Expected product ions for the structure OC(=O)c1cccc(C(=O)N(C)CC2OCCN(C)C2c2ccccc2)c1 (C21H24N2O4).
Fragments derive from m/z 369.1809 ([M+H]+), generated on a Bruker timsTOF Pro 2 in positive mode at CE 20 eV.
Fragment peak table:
Moderate, 5-30%: m/z 192.066, 296.129
Major, above 30% of base peak: m/z 149.024, 190.123, 369.182
Collision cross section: 190.6
